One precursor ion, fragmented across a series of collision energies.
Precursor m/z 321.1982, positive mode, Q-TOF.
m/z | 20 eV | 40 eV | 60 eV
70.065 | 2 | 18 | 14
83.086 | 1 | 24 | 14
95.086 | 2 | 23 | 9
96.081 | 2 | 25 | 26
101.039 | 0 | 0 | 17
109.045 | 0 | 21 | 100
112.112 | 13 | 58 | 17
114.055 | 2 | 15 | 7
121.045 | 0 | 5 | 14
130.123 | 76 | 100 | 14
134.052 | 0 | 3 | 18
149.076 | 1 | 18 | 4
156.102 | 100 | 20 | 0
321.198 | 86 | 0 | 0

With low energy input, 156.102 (C8H14NO2+) is the prominent product ion; with high energy input, 109.045 (C7H6F+) is.
Adduct: [M+H]+
Fragments: 156.102 C8H14NO2+, 149.076 C10H10F+, 134.052 C9H7F+, 130.123 C7H16NO+, 121.045 C8H6F+, 112.112 C7H14N+, 109.045 C7H6F+, 101.039 C8H5+
Formula: C18H25FN2O2
Smiles: C1CC1(CNC(=O)N1CCC(C)(CO)CC1)c1ccccc1F
